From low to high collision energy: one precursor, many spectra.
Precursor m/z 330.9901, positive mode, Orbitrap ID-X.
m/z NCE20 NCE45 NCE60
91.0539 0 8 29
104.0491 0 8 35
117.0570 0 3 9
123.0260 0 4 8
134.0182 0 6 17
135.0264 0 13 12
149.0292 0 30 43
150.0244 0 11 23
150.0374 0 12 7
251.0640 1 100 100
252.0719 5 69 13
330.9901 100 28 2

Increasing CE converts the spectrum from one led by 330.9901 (C15H12BrN2S+) to one led by 251.0640 (C15H11N2S+).
What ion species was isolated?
[M+H]+
List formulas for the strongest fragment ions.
252.0719 C15H12N2S+; 251.0640 C15H11N2S+
Identify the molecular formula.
C15H11BrN2S
Translate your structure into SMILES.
Brc1ccc(Nc2nc(-c3ccccc3)cs2)cc1
